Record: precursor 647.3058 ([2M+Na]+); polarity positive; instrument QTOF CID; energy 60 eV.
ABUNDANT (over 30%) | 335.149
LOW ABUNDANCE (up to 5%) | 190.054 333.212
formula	C17H20N4O2
precursor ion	C34H40N8NaO4+
fragments	335.149 C17H20N4NaO2+
